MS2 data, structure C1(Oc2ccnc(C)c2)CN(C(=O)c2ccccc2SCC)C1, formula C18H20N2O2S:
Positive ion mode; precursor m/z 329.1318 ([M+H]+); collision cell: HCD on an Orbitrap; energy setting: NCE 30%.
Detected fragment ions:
m/z 135.0262 [8](C8H7S+) 137.0419 [2](C8H9S+) 147.0262 [13](C9H7S+) 164.0529 [3](C9H10NS+) 165.0368 [100](C9H9OS+) 192.0478 [3](C10H10NOS+) 220.0793 [6](C12H14NOS+) 274.0900 [2]
